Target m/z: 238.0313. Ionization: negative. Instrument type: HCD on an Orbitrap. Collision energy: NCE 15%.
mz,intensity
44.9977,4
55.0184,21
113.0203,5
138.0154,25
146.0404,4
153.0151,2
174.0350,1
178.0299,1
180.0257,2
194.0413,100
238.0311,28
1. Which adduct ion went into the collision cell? [M-H]-
2. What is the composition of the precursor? C11H6F2NO3-
3. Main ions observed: 194.0413 C10H6F2NO-; 146.0404 C9H5FN-; 113.0203 C6H3F2-; 44.9977 CHO2-
4. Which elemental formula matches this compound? C11H7F2NO3
5. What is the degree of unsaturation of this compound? 8
6. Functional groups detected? carboxylic acid; benzene ring; aryl fluoride
7. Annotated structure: O=C(O)Cc1coc(-c2ccc(F)c(F)c2)n1
